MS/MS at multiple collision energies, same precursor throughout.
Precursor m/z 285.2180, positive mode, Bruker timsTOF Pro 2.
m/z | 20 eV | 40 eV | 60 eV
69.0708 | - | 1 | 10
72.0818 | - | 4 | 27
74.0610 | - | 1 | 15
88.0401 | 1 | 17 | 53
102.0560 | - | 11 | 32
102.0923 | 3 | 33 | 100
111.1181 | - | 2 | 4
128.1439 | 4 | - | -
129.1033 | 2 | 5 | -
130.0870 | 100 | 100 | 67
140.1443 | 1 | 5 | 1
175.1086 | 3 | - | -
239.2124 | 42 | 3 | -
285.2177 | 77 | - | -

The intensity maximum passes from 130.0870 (C6H12NO2+) at low energy to 102.0923 (C5H12NO+) at high energy.
{"adduct": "[M+H]+", "fragments": "239.2124 C14H27N2O+; 130.0870 C6H12NO2+; 102.0923 C5H12NO+; 102.0560 C4H8NO2+; 88.0401 C3H6NO2+; 74.0610 C3H8NO+; 72.0818 C4H10N+", "formula": "C15H28N2O3", "smiles": "N(C(=O)CN(CCC)CC(=O)O)C1CCCC(C)C1C"}
